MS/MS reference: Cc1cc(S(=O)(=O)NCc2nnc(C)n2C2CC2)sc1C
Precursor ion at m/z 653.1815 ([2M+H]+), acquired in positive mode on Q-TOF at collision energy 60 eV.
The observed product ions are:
- 96.0557 16 <C4H6N3+>
- 111.0272 17 <C6H7S+>
- 124.0869 14 <C6H10N3+>
- 127.0230 9
- 136.0871 100 <C7H10N3+>
- 151.0990 11 <C7H11N4+>
- 153.1157 9
- 174.9888 32 <C6H7O2S2+>
Ion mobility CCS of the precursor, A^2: 249.4
